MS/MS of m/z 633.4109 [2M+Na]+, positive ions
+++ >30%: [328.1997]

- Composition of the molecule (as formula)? C17H27N3O2
- Major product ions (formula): 328.1997 C17H27N3NaO2+
- Instrument: Bruker timsTOF Pro 2
- Which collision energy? 40 eV
- Collision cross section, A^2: 263.1
